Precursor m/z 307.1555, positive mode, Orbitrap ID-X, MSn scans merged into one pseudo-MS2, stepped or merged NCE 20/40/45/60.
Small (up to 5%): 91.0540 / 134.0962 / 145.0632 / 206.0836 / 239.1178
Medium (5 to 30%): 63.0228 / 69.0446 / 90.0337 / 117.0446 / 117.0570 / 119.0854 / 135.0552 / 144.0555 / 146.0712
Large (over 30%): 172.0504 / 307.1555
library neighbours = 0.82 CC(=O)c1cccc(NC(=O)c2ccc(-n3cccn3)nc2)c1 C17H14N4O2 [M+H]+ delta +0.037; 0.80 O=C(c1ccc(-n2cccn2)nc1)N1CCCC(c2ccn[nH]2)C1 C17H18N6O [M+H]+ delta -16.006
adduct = [M+H]+
formula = C18H18N4O
fragments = 172.0504 C9H6N3O+, 144.0555 C8H6N3+, 90.0337 C6H4N+
smiles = c1(C(=O)Nc2c(C)cc(C)cc2C)ccc(-n2cccn2)nc1
name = N-mesityl-6-(1H-pyrazol-1-yl)nicotinamide
